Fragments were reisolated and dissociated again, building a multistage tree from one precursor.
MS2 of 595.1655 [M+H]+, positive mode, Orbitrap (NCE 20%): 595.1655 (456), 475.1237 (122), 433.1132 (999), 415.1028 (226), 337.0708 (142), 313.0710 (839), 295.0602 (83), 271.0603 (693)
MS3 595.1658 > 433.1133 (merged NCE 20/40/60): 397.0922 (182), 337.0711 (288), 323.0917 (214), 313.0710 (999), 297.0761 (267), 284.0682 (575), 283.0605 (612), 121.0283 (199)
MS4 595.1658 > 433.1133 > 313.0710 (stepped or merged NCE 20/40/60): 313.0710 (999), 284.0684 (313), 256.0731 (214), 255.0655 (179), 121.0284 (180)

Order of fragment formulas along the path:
C27H31O15+ -(C6H10O5)-> C21H21O10+ -(C4H8O4)-> C17H13O6+
Question: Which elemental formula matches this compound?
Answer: C27H30O15
Question: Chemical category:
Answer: Flavonoids / Flavonoid glycosides
Question: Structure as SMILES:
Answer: Oc1ccc(-c2cc(=O)c3c(O)cc(O)c(C4OC(CO)C(O)C(O)C4OC4OC(CO)C(O)C(O)C4O)c3o2)cc1
Question: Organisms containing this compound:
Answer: Cannabis sativa, Trollius ledebouri, Adonis aleppica
